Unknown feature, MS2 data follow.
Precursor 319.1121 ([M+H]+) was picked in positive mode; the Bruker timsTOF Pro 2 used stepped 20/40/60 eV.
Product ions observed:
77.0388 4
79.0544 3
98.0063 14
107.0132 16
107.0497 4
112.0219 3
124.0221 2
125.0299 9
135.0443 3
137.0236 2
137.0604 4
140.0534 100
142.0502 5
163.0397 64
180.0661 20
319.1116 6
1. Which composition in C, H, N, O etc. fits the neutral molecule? C16H18N2O3S
2. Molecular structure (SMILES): CCC(C)(NC(=O)c1cccc2c1OCCO2)c1nccs1
